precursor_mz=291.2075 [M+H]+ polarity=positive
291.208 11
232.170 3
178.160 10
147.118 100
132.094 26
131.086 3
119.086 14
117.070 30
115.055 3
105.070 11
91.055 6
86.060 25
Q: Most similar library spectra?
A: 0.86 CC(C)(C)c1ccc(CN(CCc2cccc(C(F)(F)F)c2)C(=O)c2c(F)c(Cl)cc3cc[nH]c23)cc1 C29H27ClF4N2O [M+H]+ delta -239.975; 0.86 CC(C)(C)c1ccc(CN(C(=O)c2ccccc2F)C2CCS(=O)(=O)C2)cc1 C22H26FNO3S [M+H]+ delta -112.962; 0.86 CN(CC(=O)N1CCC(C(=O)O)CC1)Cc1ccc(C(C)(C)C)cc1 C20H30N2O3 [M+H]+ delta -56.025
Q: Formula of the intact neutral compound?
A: C17H26N2O2
Q: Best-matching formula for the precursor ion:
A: C17H27N2O2+
Q: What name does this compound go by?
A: N-[(4-tert-butylphenyl)methyl]-N-methylmorpholine-3-carboxamide
Q: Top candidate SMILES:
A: CN(Cc1ccc(C(C)(C)C)cc1)C(=O)C1COCCN1
Q: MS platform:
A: Bruker timsTOF Pro 2
Q: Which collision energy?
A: stepped 20/40/60 eV
Q: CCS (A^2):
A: 175.6
